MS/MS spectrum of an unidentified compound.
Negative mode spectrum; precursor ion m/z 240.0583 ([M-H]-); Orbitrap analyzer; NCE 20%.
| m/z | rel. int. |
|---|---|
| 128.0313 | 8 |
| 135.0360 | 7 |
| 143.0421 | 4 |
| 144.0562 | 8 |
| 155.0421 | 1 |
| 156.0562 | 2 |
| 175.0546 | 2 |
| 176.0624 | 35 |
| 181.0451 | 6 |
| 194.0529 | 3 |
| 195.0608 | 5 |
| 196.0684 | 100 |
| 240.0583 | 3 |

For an [M-H]- ion, the uncharged species has mass 240.0583 + 1.0073 = 241.0656 Da.
5 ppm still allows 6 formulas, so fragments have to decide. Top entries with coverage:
C5H10ClF2N7 +0.6 ppm, 30%
C13H8FN3O +1.8 ppm, 33%
C10H9F2N3O2 -2.9 ppm, 100%
Result: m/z 196.0684 explained (C9H8F2N3-, C10H9F2N3O2); not explained (C13H8FN3O).
Selected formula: C10H9F2N3O2 (error -2.9 ppm, RDBE 7).
Fragment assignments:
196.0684 C9H8F2N3-, loss of carbon dioxide (CO2)
195.0608 C9H7F2N3-, loss of CHO2
181.0451 C8H5F2N3-, loss of C2H3O2
176.0624 C9H7FN3-, loss of CHFO2
144.0562 C8H6N3-, loss of C2H2F2O2
Candidate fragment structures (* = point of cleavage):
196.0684 *Cn1nc(C)c2ccc(C(F)F)nc21
195.0608 *Cn1nc(C)c2ccc(C(F)F)nc21
181.0451 *n1nc(C)c2ccc(C(F)F)nc21
144.0562 *Cn1nc(C)c2ccc(*)nc21
Annotation: Cc1nn(CC(=O)O)c2nc(C(F)F)ccc12, C10H9F2N3O2
